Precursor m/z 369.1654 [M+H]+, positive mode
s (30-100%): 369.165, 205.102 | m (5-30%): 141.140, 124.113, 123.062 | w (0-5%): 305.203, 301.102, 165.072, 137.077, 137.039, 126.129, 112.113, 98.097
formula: C18H25FN2O3S
fragments: 301.102 C13H18FN2O3S+; 123.062 C8H8F+; 98.097 C6H12N+
name: N-cyclopentyl-1-[3-(2-fluorophenyl)butanoyl]azetidine-3-sulfonamide
smiles: c1ccc(C(C)CC(=O)N2CC(S(=O)(=O)NC3CCCC3)C2)c(F)c1
instrument: Bruker timsTOF Pro 2
collision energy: 20 eV
ccs: 189.7
